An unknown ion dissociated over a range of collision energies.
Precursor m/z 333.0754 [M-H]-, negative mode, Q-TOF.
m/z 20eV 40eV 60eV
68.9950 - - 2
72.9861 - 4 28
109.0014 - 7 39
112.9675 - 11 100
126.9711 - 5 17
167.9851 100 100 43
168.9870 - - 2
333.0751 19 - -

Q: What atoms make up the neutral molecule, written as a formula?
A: C11H13F3N6OS
Q: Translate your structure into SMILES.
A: CC(C)Cn1cc(NC(=O)Nc2nnc(C(F)(F)F)s2)cn1
